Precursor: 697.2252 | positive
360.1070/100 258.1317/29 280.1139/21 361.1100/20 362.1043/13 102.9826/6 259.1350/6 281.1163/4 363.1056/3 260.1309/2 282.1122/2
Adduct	[2M+Na]+
Formula	C17H23NO2S2
Smiles	CC(C)Cc1ccc(-c2csc(C(C)(C)S(C)(=O)=O)n2)cc1
Instrument	Bruker timsTOF Pro 2
Collision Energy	20/40/60 eV combined
Ccs	250.1
